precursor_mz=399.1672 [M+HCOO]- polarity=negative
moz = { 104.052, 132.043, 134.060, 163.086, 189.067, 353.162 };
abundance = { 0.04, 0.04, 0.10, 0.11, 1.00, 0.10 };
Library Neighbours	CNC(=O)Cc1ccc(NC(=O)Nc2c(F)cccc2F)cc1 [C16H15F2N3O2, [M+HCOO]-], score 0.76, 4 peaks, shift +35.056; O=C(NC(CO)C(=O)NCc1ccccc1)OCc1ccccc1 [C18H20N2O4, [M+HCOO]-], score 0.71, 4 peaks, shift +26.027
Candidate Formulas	C19H22N4O3 (-0.5 ppm), C18H30Cl2F2 (-0.7 ppm), C15H26F3N2O2P (+1.7 ppm), C9H20F6N8 (-7.1 ppm), C14H28FN2O5P (-8.4 ppm); 52 CHNOPSFCl formulas within 10 ppm
Formula	C19H22N4O3
Fragments	353.162 C19H21N4O3-, 189.067 C10H9N2O2-, 134.060 C8H8NO-, 104.052 C7H6N-
Smiles	CNC(=O)c1ccc(CNC(=O)NCc2ccc(C(=O)NC)cc2)cc1
Instrument	Bruker timsTOF Pro 2
Collision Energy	40 eV
Ccs	189.1
